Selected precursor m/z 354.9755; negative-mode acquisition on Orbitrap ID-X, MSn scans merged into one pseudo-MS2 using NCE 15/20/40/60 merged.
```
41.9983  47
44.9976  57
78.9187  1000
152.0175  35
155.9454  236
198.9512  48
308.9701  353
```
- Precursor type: [M+HCOO]-
- If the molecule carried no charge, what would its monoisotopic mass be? 309.9775
- What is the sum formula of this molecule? C12H11BrN2OS
- Can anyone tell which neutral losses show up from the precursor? CH2O2 (formic acid from the adduct) to 308.9701
- Diagnostic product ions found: 78.9187 = bromide, 41.9983 = cyanate
- Exam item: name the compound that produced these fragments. 5-bromo-N-[2-(2-thienyl)ethyl]nicotinamide
- Assigned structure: O=C(NCCc1cccs1)c1cncc(Br)c1
